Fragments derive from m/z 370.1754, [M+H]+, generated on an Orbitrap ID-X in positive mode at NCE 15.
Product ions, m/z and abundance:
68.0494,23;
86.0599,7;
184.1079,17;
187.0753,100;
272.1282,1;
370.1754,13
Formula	C20H23N3O4
Smiles	CCc1nnc(C2CC(O)CN2C(=O)Cc2coc3cc(C)c(C)cc23)o1
